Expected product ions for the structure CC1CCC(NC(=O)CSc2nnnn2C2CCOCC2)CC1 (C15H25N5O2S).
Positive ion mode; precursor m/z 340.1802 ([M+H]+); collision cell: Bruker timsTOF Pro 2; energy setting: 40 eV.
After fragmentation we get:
67.0548 29 C5H7+
69.0703 6 C5H9+
85.0653 37 C5H9O+
87.0012 7
90.0016 84 C2H4NOS+
95.0864 100 C7H11+
97.1018 79 C7H13+
104.0173 5 C3H6NOS+
115.0078 31 C2H3N4S+
117.0128 7
143.0032 59 C3H3N4OS+
154.1233 6 C9H16NO+
158.1008 13 C8H16NS+
160.0292 25 C3H6N5OS+
186.0956 26 C9H16NOS+
